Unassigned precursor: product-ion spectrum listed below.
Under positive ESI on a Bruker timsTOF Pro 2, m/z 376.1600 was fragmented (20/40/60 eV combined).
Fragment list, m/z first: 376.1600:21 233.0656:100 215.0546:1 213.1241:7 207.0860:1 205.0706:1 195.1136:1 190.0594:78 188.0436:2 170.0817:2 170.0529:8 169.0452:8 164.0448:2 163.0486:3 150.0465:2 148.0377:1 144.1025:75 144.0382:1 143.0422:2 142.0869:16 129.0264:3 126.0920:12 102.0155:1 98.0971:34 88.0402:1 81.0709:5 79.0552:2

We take [M+H]+, so the intact neutral weighs 376.1600 - 1.0073 = 375.1527 Da.
Taking C15H20F3N5O3 from the 83 candidates at 10 ppm (+2.4 ppm error, RDBE 7).
Fragments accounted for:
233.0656 C8H8F3N4O+, loss of C7H13NO2
213.1241 C10H17N2O3+, loss of C5H4F3N3
190.0594 C7H7F3N3+, loss of C8H14N2O3
170.0529 C7H6F2N3+, loss of C8H15FN2O3
144.1025 C7H14NO2+, loss of C8H7F3N4O
142.0869 C7H12NO2+, loss of C8H9F3N4O
126.0920 C7H12NO+, loss of C8H9F3N4O2
98.0971 C6H12N+, loss of C9H9F3N4O3
81.0709 C6H9+, loss of C9H12F3N5O3
Output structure CC1CC(C(=O)O)CN(C(=O)NCCNc2nccc(C(F)(F)F)n2)C1, formula C15H20F3N5O3.
Exact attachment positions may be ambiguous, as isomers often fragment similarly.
